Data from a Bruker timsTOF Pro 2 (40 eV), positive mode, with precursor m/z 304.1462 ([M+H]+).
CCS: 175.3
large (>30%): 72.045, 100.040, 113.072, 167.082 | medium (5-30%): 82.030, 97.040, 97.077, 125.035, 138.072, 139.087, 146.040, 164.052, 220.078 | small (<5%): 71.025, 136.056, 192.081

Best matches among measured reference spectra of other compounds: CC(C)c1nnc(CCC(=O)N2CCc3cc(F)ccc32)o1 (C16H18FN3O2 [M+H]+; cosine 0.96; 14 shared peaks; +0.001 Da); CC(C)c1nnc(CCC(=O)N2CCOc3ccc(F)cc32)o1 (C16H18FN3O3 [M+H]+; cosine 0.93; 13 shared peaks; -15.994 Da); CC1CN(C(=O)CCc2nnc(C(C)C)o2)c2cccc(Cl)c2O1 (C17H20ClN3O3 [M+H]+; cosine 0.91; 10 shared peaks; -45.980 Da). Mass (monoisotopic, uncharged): 303.1383. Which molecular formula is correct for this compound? C16H18FN3O2. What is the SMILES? CC(C)c1nnc(CCC(=O)N2CCc3ccc(F)cc32)o1. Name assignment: 1-(6-fluoro-2,3-dihydro-1H-indol-1-yl)-3-[5-(propan-2-yl)-1,3,4-oxadiazol-2-yl]propan-1-one.
